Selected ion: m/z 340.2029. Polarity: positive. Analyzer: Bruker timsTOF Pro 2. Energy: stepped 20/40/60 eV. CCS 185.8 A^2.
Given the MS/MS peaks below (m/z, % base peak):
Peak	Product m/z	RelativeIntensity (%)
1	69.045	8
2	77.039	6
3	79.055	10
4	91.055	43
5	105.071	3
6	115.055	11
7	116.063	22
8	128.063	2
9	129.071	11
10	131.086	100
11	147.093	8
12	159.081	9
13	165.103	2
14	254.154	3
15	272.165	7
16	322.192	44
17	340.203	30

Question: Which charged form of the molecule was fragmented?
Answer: [M+H]+
Question: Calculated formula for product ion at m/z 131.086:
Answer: C10H11+
Question: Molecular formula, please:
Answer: C20H25N3O2
Question: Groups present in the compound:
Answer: amide; alcohol; benzene ring; pyrazole
Question: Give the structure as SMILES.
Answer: Cc1cccc(C2(C(=O)NC3CC(Cn4cccn4)CC3O)CC2)c1
